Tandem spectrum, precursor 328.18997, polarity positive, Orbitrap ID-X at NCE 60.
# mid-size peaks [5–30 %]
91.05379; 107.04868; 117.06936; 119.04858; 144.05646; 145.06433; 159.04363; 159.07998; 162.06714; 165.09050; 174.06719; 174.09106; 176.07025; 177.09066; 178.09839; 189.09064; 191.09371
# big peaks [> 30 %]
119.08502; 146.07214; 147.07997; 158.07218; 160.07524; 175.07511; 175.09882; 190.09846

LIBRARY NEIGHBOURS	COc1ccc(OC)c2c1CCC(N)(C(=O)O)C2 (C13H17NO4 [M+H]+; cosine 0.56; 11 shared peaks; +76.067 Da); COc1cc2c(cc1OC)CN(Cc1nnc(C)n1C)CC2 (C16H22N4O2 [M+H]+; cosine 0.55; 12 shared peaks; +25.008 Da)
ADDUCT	[M+H]+
NEUTRAL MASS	327.1834
FORMULA	C20H25NO3
FRAGMENTS	190.09846 C12H14O2+, 175.09882 C11H13NO+, 175.07511 C11H11O2+, 160.07524 C10H10NO+, 158.07218 C11H10O+, 147.07997 C10H11O+, 146.07214 C10H10O+, 119.08502 C9H11+
SMILES	CCc1ccc(OCC2NCCc3cc(OC)c(OC)cc32)cc1
